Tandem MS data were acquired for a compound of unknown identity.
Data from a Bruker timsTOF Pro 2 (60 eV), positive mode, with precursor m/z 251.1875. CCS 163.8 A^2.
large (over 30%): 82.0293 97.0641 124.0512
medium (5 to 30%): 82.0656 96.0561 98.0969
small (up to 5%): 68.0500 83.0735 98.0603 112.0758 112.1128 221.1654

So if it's [M+H]+, the molecule itself is 251.1875 - 1.0073 = 250.1802 Da.
Within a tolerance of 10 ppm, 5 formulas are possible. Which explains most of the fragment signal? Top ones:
C10H23FN4O2 -1.1 ppm, 8%
C11H27N2O2P -3.2 ppm, 58%
C13H22N4O +3.4 ppm, 100%
C12H27ClN2O -3.9 ppm, 40%
The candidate C13H22N4O wins on explained fragment intensity; error +3.4 ppm, RDBE 5.
Assigned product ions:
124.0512 C5H6N3O+, loss of C8H17N
112.1128 C7H14N+, loss of C6H9N3O
98.0969 C6H12N+, loss of C7H11N3O
97.0641 C6H9O+, loss of C7H14N4
96.0561 C4H6N3+, loss of C9H17NO
82.0656 C5H8N+, loss of C8H15N3O
82.0293 C4H4NO+, loss of C9H19N3
Observed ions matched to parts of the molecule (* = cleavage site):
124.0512 *C(=O)Cc1cnnn1C
96.0561 *Cc1cnnn1C
Record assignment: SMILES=CC1CCN(C(=O)Cc2cnnn2C)CC1(C)C; formula=C13H22N4O
